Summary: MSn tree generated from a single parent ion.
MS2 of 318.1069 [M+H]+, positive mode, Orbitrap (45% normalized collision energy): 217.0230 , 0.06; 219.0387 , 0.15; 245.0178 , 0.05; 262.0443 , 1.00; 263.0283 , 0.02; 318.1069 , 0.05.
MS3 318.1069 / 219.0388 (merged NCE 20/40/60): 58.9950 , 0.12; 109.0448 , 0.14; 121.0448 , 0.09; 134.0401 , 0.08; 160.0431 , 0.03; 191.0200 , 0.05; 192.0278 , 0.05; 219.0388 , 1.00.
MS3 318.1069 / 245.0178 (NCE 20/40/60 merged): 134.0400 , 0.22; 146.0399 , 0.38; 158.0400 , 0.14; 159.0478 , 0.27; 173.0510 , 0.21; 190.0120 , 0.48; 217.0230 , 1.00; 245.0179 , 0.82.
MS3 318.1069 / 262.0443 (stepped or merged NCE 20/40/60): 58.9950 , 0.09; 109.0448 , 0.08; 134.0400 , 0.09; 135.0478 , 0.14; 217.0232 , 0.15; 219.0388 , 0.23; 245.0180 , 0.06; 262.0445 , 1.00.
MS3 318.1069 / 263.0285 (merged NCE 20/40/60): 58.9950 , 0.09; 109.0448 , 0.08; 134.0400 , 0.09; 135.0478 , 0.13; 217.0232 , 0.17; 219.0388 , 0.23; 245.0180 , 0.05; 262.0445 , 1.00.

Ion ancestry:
C16H17FN3OS+, minus C5H9NO gives C11H8FN2S+
C16H17FN3OS+, minus C4H11N gives C12H6FN2OS+
C16H17FN3OS+, minus C4H8 gives C12H9FN3OS+
C16H17FN3OS+, minus CH10FN gives C15H7N2OS+
Q: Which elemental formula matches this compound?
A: C16H16FN3OS
Q: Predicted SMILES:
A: c1cc(F)ccc1-c1cn2c(C(=O)NC(C)(C)C)csc2n1
